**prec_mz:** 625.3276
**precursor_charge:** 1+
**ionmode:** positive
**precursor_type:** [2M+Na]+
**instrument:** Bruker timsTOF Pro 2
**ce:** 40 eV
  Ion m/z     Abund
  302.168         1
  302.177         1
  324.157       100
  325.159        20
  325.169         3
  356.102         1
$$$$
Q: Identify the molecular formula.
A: C18H23NO3
